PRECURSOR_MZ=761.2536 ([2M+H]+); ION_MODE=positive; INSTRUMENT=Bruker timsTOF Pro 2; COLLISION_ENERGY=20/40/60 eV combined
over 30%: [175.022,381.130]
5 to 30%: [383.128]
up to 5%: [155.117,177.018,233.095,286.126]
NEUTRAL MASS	380.1228
FORMULA	C18H24N2O3S2
SMILES	Cc1ccc2sc(C(=O)N3CCCCC3CCNS(C)(=O)=O)cc2c1
